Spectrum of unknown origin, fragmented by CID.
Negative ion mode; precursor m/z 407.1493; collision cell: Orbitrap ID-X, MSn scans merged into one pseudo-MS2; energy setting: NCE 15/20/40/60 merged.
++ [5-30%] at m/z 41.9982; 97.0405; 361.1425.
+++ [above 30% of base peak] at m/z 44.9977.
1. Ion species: [M+HCOO]-
2. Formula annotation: C18H23ClN4O2
3. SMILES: CCc1nnc(CNc2ccc(C(=O)N3CCCCC3C)c(Cl)c2)o1
4. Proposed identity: 3-chloro-N-[(5-ethyl-1,3,4-oxadiazol-2-yl)methyl]-4-(2-methylpiperidine-1-carbonyl)aniline
